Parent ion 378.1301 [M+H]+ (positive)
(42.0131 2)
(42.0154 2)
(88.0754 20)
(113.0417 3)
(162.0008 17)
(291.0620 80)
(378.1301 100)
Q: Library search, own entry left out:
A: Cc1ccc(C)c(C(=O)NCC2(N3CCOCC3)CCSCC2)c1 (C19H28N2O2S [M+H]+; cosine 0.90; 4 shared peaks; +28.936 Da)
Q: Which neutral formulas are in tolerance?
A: C18H23N3O2S2 (-0.9 ppm), C12H22F3N3O5S (-1.1 ppm), C11H20FN9OS2 (+3.2 ppm), C12H20ClF4N5O2 (-3.6 ppm); 56 CHNOPSFCl formulas within 5 ppm
Q: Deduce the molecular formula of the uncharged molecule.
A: C18H23N3O2S2
Q: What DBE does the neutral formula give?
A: 9
Q: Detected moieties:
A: amide; tertiary amine; thioether; benzene ring; morpholine; thiazole
Q: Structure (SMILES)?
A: C1(CNC(=O)c2ccc3ncsc3c2)(N2CCOCC2)CCSCC1
Q: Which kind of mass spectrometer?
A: Orbitrap ID-X
Q: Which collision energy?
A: NCE 20%
